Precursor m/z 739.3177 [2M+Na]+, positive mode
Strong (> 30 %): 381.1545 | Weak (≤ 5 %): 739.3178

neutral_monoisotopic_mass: 358.1641. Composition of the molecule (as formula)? C18H22N4O4. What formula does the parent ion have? C36H44N8NaO8+. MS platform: Bruker timsTOF Pro 2. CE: 20 eV. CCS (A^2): 257.4.
